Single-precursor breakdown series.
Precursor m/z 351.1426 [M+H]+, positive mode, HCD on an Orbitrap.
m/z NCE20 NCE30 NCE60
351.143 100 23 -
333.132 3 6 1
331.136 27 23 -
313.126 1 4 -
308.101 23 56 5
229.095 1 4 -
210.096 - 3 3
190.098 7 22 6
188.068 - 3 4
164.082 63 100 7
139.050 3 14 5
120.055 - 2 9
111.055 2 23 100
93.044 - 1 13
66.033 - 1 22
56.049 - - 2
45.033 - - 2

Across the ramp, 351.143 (C17H18F3N4O+) is the base peak at the low end and 111.055 (C5H7N2O+) at the high end.
Annotated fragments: 331.136 C17H17F2N4O+; 308.101 C15H13F3N3O+; 190.098 C10H12N3O+; 164.082 C8H10N3O+; 111.055 C5H7N2O+; 93.044 C5H5N2+; 66.033 C4H4N+. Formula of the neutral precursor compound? C17H17F3N4O. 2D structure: Cc1cncc(C(=O)N2CCN(c3cccc(C(F)(F)F)c3)CC2)n1.
